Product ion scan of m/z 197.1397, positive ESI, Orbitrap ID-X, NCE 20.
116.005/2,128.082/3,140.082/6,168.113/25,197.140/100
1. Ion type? [M+H]+
2. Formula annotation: C9H16N4O
3. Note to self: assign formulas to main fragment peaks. 168.113 C8H14N3O+; 140.082 C6H10N3O+
4. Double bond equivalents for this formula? 4
5. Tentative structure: C1CCNCC1c1nnc(CO)n1C
